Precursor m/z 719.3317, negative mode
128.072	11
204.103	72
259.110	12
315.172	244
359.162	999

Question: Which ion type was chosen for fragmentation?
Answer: [2M-H]-
Question: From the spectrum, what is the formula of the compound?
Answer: C19H24N2O5
Question: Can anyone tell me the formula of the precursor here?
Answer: C38H47N4O10-
Question: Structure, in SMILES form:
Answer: c1(C(=O)N2CCC(C(=O)O)CC2)ccc(NC(=O)C2CCCOC2)cc1
Question: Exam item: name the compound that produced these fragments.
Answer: 1-[4-(oxane-3-amido)benzoyl]piperidine-4-carboxylic acid
Question: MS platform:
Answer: Bruker timsTOF Pro 2
Question: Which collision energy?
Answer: 60 eV
Question: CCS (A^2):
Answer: 275.5
